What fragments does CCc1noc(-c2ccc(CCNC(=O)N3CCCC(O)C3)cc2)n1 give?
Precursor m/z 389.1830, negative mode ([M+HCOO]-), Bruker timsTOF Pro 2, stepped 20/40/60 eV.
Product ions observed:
strong (>30%): 187.0875 158.0480 143.0821 343.1781
medium (5-30%): 389.1829
